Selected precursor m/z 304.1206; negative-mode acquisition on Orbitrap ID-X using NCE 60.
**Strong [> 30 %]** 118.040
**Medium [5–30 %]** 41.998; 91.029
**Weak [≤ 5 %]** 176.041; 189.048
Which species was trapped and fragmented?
[M-H]-
Loss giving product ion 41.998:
C16H14N4
What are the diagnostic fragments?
41.998 = cyanate
Based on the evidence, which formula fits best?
C17H15N5O
Structural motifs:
amide; benzene ring; indole; imidazole
What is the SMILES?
O=C(NCCc1c[nH]c2ccccc12)c1ccc2nccn2n1
